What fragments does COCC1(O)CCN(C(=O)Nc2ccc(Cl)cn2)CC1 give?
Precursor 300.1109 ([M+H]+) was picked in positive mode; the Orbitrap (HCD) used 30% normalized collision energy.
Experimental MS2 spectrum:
[(300.111,49) = C13H19ClN3O3+, (191.126,62), (184.028,53) = C7H7ClN3O+, (155.001,994) = C6H4ClN2O+, (146.117,275) = C7H16NO2+, (128.107,471) = C7H14NO+, (96.080,999) = C6H10N+]
